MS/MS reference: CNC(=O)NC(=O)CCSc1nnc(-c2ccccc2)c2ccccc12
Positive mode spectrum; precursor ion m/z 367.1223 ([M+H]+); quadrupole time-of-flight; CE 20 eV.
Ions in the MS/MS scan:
129.066(0.06)(C5H9N2O2+) 239.064(1.00)(C14H11N2S+) 293.075(0.55)(C17H13N2OS+) 336.081(0.26)(C18H14N3O2S+)
